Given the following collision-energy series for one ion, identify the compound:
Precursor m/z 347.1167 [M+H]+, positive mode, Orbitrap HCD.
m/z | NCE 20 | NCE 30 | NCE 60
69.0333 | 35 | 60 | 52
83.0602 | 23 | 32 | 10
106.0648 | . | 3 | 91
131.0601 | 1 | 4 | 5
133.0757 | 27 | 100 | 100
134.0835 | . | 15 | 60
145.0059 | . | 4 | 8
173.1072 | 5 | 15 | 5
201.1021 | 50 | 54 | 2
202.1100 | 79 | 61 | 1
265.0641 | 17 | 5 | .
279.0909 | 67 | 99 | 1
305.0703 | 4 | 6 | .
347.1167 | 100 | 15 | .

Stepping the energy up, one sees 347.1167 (C16H19N4O3S+) lose its lead to 133.0757 (C8H9N2+).
Q: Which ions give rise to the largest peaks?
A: 279.0909 C12H15N4O2S+; 265.0641 C12H13N2O3S+; 202.1100 C12H14N2O+; 201.1021 C12H13N2O+; 173.1072 C11H13N2+; 134.0835 C8H10N2+; 133.0757 C8H9N2+; 106.0648 C7H8N+
Q: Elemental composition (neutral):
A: C16H18N4O3S
Q: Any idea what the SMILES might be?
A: Cn1cc(S(=O)(=O)Nc2ccc3c(c2)N(C(=O)C2CC2)CC3)cn1
